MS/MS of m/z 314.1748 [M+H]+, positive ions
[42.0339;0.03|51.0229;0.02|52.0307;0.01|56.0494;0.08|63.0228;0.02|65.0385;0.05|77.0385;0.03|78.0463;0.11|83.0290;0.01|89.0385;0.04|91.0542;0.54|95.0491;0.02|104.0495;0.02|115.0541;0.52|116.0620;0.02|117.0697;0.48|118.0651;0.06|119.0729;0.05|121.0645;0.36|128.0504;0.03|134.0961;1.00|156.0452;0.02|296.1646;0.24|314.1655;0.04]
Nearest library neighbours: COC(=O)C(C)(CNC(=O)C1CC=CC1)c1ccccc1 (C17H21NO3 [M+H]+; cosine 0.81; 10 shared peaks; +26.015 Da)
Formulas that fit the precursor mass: C19H23NO3 (-0.9 ppm), C10H25FN5O3P (-1.2 ppm), C13H24N5O2P (+2.4 ppm); 15 CHNOPSFCl formulas within 5 ppm
What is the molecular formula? C19H23NO3
Main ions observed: 134.0961 C9H12N+; 121.0645 C8H9O+; 117.0697 C9H9+; 115.0541 C9H7+; 91.0542 C7H7+
Canonical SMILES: c1ccc(C(C)(O)CNC(=O)CCc2ccc(OC)cc2)cc1
Which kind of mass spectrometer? Orbitrap ID-X, MSn scans merged into one pseudo-MS2
Which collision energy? merged NCE 20/30/40/60
